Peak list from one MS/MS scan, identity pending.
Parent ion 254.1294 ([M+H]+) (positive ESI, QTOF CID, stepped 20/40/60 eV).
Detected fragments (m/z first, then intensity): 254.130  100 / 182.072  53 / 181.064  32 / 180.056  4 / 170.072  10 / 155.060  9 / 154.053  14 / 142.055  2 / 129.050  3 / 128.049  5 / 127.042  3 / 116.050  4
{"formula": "C15H15N3O", "smiles": "N#Cc1cnc2ccccc2c1N1CCC(O)CC1"}
